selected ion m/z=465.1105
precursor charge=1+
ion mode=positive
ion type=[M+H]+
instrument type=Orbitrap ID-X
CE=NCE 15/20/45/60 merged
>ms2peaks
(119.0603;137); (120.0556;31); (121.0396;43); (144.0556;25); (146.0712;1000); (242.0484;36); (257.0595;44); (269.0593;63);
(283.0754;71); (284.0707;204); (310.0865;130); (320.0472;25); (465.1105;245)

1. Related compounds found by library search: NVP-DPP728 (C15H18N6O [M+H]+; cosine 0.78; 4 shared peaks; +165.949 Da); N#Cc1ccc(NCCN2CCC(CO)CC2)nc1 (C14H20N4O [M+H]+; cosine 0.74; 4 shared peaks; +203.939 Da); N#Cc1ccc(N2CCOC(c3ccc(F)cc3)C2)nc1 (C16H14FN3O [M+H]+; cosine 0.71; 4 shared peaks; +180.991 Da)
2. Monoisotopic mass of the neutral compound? 464.1031
3. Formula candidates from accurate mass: C22H18Cl2N8 (+0.2 ppm), C16H25Cl2F3N4O2S (+1.0 ppm), C21H17F4N4O2P (+1.5 ppm), C12H15ClF6N10O (+2.0 ppm), C18H24ClF2N4O2PS (+3.9 ppm); 201 CHNOPSFCl formulas within 5 ppm
4. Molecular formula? C22H18Cl2N8
5. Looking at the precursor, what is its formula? C22H19Cl2N8+
6. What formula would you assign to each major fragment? 283.0754 C15H12ClN4+; 146.0712 C8H8N3+; 119.0603 C7H7N2+
7. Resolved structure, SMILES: c1(Cl)cc(Cl)ccc1-c1nc(NCCNc2ccc(C#N)cn2)ncc1-c1ncc(C)[nH]1
